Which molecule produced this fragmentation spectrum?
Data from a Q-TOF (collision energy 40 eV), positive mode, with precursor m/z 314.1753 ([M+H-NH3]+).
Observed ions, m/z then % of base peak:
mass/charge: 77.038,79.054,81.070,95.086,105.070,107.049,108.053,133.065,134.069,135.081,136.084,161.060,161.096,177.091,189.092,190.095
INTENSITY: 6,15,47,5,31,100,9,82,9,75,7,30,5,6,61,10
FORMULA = C19H26N2O3
GROUPS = amide; benzene ring
NAME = 3-[(cyclohex-3-en-1-yl)formamido]-2-[(4-ethoxyphenyl)methyl]propanamide
SMILES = CCOc1ccc(CC(CNC(=O)C2CC=CCC2)C(N)=O)cc1
